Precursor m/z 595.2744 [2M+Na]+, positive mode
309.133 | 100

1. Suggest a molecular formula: C15H18N4O2
2. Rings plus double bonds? 9
3. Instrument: Bruker timsTOF Pro 2
4. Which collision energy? 20 eV
5. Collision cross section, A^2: 234.5
